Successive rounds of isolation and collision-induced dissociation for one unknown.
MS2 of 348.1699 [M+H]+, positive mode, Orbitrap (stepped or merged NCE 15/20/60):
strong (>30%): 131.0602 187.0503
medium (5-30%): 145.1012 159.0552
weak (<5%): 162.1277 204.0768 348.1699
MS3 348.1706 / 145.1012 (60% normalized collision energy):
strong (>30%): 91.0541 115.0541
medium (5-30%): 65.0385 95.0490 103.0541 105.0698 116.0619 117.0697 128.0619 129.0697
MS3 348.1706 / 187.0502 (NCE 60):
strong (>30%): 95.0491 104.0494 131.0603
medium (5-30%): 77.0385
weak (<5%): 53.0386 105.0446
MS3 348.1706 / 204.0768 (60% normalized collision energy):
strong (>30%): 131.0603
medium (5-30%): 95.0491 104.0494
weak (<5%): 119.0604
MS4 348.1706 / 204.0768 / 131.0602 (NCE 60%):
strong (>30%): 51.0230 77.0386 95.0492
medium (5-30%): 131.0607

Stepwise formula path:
C21H22N3O2+, minus C10H9N3O2 gives C11H13+
C21H22N3O2+, minus C11H15N gives C10H7N2O2+
C21H22N3O2+, minus C11H12 gives C10H10N3O2+, minus C2H3NO2 gives C8H7N2+
Candidate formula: C21H21N3O2
Structure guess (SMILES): N1(C(=O)Cn2c(=O)cnc3ccccc32)CC(C)(C)C1c1ccccc1
